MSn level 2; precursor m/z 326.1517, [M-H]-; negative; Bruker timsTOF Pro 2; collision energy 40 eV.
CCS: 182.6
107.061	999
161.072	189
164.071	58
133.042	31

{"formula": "C18H21N3O3", "smiles": "COc1cc(C(=O)NCCC(=O)Nc2ccc(C)cn2)ccc1C", "name": "3-[(3-methoxy-4-methylphenyl)formamido]-N-(5-methylpyridin-2-yl)propanamide"}
